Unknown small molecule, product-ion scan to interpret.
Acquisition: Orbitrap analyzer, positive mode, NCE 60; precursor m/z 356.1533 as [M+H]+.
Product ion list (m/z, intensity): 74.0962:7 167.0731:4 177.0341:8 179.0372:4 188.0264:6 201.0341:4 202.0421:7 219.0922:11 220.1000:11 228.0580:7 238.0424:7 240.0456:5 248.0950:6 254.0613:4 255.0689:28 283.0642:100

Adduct [M+H]+ -> M = 356.1533 - 1.0073 = 355.1460 Da
Candidate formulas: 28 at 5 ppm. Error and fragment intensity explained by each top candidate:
C20H22ClN3O +2.5 ppm, 95%
C12H23ClF5N3O +2.9 ppm, 82%
C19H22N3O2P +3.0 ppm, 91%
C11H23F5N3O2P +3.4 ppm, 85%
C9H20F2N9O2P +4.1 ppm, 91%
In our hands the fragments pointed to C20H22ClN3O: +2.5 ppm, RDBE 11.
Fragment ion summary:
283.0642 C16H12ClN2O+, loss of diethylamine (C4H11N)
255.0689 C15H12ClN2+, loss of C5H11NO
238.0424 C15H9ClN+, loss of C5H14N2O
220.1000 C15H12N2+, loss of C5H11ClNO
219.0922 C15H11N2+, loss of C5H12ClNO
179.0372 C9H8ClN2+, loss of C11H15NO
74.0962 C4H12N+, loss of C16H11ClN2O
Matched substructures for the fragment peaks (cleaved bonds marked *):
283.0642 *Cc1cc(Nc2ccnc3cc(Cl)ccc23)ccc1O
255.0689 *c1ccc(Nc2ccnc3cc(Cl)ccc23)cc1*
179.0372 *Nc1ccnc2cc(Cl)ccc12
74.0962 *N(CC)CC
Spectrum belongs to amodiaquine (C20H22ClN3O); structure given as CCN(CC)Cc1cc(Nc2ccnc3cc(Cl)ccc23)ccc1O.
